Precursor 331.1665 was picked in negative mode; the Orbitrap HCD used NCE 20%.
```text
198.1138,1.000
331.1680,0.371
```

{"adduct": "[M-H]-", "candidate_formulas": "C18H24N2O4 (+0.5 ppm), C11H21F5N6 (-3.0 ppm), C19H25FN2S (+4.6 ppm); 19 CHNOPSFCl formulas within 5 ppm", "formula": "C18H24N2O4", "fragments": "198.1138 C10H16NO3-", "smiles": "Cc1ccncc1CC(=O)N1CCC(C2CCC(C(=O)O)O2)CC1"}
